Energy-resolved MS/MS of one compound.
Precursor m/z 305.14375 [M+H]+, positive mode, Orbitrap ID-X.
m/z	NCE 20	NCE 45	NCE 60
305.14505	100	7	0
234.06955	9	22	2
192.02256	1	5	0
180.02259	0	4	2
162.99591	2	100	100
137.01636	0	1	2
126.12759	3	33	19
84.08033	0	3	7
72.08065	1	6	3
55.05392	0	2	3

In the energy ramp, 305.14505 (C15H21N4OS+) starts as the base peak and 162.99591 (C7H3N2OS+) ends as it.
Elemental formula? C15H20N4OS. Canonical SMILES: O=C(NCCCCN1CCCC1)c1ccc2nsnc2c1.
